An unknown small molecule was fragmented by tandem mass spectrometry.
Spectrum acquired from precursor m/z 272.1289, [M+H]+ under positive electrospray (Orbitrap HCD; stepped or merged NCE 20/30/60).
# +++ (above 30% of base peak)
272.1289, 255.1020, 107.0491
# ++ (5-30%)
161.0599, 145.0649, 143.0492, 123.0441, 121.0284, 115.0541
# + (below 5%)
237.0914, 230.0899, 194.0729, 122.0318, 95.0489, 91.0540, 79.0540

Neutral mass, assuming [M+H]+: 272.1289 - 1.0073 = 271.1216 Da.
Within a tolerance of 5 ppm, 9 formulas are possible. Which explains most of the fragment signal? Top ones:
C9H17N7OS +0.3 ppm, 80%
C13H18FNO4 -1.3 ppm, 69%
C7H19FN5O3P +2.5 ppm, 42%
C16H17NO3 +2.9 ppm, 94%
With C16H17NO3, the peak at m/z 143.0492 becomes C10H7O+; with C9H17N7OS it stays unassigned.
The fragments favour C16H17NO3 (+2.9 ppm; RDBE 9).
Observed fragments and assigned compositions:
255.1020 C16H15O3+, loss of ammonia (H3N)
161.0599 C10H9O2+, loss of C6H9NO
145.0649 C10H9O+, loss of C6H9NO2
143.0492 C10H7O+, loss of C6H11NO2
123.0441 C7H7O2+, loss of C9H11NO
121.0284 C7H5O2+, loss of C9H13NO
115.0541 C9H7+, loss of C7H11NO3
107.0491 C7H7O+, loss of C9H11NO2; hydroxybenzyl
95.0489 C6H7O+, loss of C10H11NO2
Fragment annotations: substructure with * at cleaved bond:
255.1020 *CCc1cc(O)c(O)cc1C(*)Cc1ccc(O)cc1
123.0441 *Cc1cc(O)c(O)cc1*
121.0284 *Cc1cc(O)c(O)cc1*
107.0491 *Cc1ccc(O)cc1
Chemical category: Benzylisoquinolines
Taken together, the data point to Norcoclaurine (C16H17NO3; Oc1ccc(CC2NCCc3cc(O)c(O)cc32)cc1).
